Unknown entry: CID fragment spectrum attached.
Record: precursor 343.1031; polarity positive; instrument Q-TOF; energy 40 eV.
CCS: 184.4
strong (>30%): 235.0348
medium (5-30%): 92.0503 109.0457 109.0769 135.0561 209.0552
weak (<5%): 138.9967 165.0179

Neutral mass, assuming [M+H]+: 343.1031 - 1.0073 = 342.0958 Da.
Elemental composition C17H15FN4OS (+2.2 ppm, RDBE 12), picked from 88 formulas within 10 ppm.
Assign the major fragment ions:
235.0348 C11H8FN2OS+, loss of C6H8N2
209.0552 C10H10FN2S+, loss of C7H6N2O
135.0561 C7H7N2O+, loss of C10H9FN2S
109.0457 C7H6F+, loss of C10H10N4OS; fluorobenzyl
Substructure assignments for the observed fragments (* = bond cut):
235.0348 *C(=O)Nc1ncc(Cc2cccc(F)c2)s1
209.0552 *Nc1ncc(Cc2cccc(F)c2)s1
135.0561 *C(=O)NCc1ccccn1
109.0457 *Cc1cccc(F)c1
Structure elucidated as O=C(NCc1ccccn1)Nc1ncc(Cc2cccc(F)c2)s1; its formula is C17H15FN4OS.
